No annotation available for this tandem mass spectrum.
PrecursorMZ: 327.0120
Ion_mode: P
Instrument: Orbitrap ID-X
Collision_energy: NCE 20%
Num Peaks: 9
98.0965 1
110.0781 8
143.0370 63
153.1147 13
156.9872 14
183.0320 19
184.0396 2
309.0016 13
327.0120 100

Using [M+H]+, the arithmetic 327.0120 - 1.0073 gives 326.0047 Da for M.
Accurate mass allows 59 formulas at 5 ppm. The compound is C14H12Cl2N2OS (0.0 ppm, 9 rings plus double bonds).
Sub-formulas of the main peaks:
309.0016 C14H11Cl2N2S+, loss of water (H2O)
183.0320 C8H8ClN2O+, loss of C6H5ClS
156.9872 C7H6ClS+, loss of C7H7ClN2O
143.0370 C6H8ClN2+, loss of C8H5ClOS
Observed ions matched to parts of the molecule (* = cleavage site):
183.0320 *CC(=O)Nc1ccc(Cl)c(C)n1
156.9872 *CSc1ccc(Cl)cc1
143.0370 *Nc1ccc(Cl)c(C)n1
It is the C14H12Cl2N2OS compound drawn as Cc1nc(NC(=O)CSc2ccc(Cl)cc2)ccc1Cl.
